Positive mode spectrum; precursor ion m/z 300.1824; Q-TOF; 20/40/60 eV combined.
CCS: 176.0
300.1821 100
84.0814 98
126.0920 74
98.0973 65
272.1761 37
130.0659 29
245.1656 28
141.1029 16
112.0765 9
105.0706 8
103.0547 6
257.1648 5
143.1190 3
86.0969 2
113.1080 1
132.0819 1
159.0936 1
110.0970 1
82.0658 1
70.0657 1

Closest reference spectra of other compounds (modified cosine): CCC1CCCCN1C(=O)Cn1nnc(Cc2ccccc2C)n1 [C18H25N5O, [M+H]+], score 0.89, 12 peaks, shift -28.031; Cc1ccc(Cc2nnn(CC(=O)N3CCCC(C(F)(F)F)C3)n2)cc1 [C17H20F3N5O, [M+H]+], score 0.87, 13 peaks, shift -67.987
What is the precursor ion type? [M+H]+
What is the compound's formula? C16H21N5O
What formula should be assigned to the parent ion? C16H22N5O+
Predicted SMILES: Cc1ccccc1Cc1nnn(CC(=O)N2CCCCC2)n1
